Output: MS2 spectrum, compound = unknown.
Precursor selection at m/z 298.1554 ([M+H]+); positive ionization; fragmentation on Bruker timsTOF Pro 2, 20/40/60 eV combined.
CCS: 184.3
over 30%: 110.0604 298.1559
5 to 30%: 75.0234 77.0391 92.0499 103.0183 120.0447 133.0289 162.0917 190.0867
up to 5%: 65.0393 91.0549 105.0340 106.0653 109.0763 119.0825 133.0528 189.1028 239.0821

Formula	C17H19N3O2
Smiles	c1ccc(C(=O)NCCC)cc1C(=O)Nc1ccnc(C)c1
